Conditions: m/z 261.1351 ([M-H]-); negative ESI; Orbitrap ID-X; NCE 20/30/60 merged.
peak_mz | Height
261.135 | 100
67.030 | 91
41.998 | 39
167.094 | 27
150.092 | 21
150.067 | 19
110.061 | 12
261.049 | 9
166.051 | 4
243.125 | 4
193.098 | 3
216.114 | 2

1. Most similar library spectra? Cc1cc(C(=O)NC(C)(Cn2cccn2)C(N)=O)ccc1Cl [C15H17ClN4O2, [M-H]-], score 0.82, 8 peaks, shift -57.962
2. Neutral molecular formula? C13H18N4O2
3. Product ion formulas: 167.094 C7H11N4O-; 67.030 C3H3N2-; 41.998 CNO-
4. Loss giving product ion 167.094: C6H6O
5. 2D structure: CC(Cn1cccn1)(NC(=O)C1CC=CC1)C(N)=O
